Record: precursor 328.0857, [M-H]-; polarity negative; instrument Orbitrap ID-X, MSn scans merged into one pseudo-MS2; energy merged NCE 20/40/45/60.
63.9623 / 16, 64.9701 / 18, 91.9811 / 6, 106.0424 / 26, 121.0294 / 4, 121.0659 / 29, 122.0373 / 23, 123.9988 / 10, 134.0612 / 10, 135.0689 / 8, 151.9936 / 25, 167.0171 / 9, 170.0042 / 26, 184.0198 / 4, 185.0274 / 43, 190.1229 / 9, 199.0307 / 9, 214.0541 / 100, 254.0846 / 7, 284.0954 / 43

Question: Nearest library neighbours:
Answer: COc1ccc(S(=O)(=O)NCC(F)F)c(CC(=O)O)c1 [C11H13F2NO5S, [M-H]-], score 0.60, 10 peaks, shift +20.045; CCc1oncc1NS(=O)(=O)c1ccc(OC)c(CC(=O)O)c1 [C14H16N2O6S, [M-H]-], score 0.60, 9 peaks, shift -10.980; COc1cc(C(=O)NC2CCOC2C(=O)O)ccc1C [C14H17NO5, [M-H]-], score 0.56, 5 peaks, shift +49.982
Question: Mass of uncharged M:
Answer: 329.0933
Question: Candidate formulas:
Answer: C9H17ClF5N3O2 (+0.1 ppm), C14H19NO6S (-1.0 ppm), C11H20FNO7S (-4.5 ppm); 27 CHNOPSFCl formulas within 5 ppm
Question: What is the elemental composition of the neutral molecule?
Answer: C14H19NO6S
Question: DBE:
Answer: 6
Question: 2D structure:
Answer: C1OCCC1N(C)S(=O)(=O)c1ccc(OC)cc1CC(=O)O
